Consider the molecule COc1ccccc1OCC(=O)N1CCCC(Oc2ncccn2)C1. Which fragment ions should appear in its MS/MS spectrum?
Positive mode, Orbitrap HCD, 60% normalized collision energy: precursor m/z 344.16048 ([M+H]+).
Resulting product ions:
Strong (>30%): 84.08044 [C5H10N+],122.03590
Medium (5-30%): 68.04915 [C4H6N+],82.06480 [C5H8N+],83.07261 [C5H9N+],96.08044 [C6H10N+],97.08828 [C6H11N+],109.06449 [C7H9O+],125.05940 [C7H9O2+],125.08318 [C7H11NO+],137.05946 [C8H9O2+]
Weak (<5%): 56.04925 [C3H6N+],67.05391 [C5H7+],69.05697 [C4H7N+],79.05391 [C6H7+],95.04885 [C6H7O+],107.04887 [C7H7O+],110.05974 [C6H8NO+],121.02816 [C7H5O2+],155.06999
